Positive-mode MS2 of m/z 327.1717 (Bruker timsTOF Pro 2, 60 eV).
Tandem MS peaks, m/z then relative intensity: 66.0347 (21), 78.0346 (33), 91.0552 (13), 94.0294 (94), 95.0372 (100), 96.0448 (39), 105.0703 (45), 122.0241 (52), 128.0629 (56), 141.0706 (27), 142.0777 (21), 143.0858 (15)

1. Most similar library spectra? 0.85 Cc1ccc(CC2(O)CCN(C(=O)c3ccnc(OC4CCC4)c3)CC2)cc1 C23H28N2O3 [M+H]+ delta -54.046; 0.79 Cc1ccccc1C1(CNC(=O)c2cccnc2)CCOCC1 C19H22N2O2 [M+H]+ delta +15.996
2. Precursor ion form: [M+H]+
3. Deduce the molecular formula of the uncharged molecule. C19H22N2O3
4. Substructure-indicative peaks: 91.0552 = benzyl/tropylium
5. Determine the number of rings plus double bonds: 10
6. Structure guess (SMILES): c1cc(C)cc(CC2(O)CCN(C(=O)c3cc[nH]c(=O)c3)CC2)c1
